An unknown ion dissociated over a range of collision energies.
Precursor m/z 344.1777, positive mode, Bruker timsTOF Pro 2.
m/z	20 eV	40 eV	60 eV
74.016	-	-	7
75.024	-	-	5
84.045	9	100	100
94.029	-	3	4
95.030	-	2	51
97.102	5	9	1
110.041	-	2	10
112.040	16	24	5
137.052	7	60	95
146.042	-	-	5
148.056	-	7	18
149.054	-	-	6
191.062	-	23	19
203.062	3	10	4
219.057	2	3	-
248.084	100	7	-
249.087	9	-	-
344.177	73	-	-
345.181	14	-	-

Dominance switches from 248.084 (C12H11FN3O2+) to 84.045 (C4H6NO+) across the collision energy range.
{"adduct": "[M+H]+", "formula": "C19H22FN3O2", "smiles": "O=C1CC(c2nc(-c3ccc(F)cc3)no2)CN1C1CCCCCC1"}
